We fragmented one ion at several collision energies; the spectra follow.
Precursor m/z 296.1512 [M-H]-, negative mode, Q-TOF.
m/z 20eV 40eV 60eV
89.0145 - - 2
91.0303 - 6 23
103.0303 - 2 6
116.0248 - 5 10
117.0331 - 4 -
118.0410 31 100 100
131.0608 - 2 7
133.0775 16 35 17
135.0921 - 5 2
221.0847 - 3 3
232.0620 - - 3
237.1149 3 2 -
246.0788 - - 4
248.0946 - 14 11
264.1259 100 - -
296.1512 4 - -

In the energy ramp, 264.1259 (C15H14N5-) starts as the base peak and 118.0410 (C6H4N3-) ends as it.
FRAGMENTS	264.1259 C15H14N5-; 248.0946 C14H10N5-; 133.0775 C8H9N2-; 118.0410 C6H4N3-; 116.0248 C6H2N3-; 91.0303 C5H3N2-
FORMULA	C16H19N5O
SMILES	C1C(OC)CN(c2ccc(C#N)nc2)C1c1nc(C)c(C)[nH]1
